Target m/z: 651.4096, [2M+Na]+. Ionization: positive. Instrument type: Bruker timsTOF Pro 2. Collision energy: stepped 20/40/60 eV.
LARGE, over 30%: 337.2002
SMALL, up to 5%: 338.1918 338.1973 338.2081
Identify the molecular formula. C18H26N4O
